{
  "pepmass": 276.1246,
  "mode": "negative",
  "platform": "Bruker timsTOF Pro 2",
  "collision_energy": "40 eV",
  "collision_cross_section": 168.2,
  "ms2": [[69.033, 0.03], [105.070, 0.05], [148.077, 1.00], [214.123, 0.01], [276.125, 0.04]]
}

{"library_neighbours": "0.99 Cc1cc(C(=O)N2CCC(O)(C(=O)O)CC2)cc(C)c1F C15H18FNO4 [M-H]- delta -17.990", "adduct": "[M-H]-", "formula": "C15H19NO4", "fragments": "148.077 C9H10NO-, 105.070 C8H9-", "smiles": "Cc1cccc(C)c1C(=O)N1CCC(O)(C(=O)O)CC1"}
